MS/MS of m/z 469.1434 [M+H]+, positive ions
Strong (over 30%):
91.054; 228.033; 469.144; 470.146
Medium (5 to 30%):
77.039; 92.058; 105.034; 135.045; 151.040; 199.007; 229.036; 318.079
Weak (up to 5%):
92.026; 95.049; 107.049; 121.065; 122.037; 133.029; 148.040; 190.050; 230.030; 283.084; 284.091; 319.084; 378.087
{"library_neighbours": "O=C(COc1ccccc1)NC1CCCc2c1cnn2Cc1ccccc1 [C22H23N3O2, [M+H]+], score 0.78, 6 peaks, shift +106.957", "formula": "C24H24N2O6S", "smiles": "COc1ccc(C(=O)Nc2ccc3c(c2)OCCO3)cc1S(=O)(=O)N(C)Cc1ccccc1", "instrument": "Bruker timsTOF Pro 2", "collision_energy": "20/40/60 eV combined", "ccs": "209.8"}
